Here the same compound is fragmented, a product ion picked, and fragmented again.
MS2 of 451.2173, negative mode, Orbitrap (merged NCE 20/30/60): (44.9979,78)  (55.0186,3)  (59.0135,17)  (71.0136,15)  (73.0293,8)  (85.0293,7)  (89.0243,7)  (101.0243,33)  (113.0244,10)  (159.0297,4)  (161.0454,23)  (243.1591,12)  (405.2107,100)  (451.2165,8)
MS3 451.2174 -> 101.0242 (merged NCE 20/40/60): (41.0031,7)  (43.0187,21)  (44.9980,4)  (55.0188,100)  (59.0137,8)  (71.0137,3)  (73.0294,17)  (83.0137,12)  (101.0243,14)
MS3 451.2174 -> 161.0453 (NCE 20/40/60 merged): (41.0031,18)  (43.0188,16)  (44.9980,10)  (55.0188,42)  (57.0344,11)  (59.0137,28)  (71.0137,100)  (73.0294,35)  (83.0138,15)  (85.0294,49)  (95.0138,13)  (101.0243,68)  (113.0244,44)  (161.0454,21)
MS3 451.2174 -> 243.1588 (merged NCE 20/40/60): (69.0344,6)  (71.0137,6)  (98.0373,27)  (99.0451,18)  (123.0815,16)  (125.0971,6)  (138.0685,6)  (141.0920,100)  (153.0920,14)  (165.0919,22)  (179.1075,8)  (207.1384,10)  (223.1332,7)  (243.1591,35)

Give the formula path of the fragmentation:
C20H35O11- -(C16H30O8)-> C4H5O3-
C20H35O11- -(C14H26O6)-> C6H9O5-
C20H35O11- -(C7H12O7)-> C13H23O4-
Q: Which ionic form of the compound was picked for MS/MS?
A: [M+HCOO]-
Q: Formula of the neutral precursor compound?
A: C19H34O9
Q: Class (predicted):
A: Prenol lipids / Terpene glycosides
Q: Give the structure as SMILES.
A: CC(O)C=CC1(O)C(C)C(O)C(OC2OC(CO)C(O)C(O)C2O)CC1(C)C
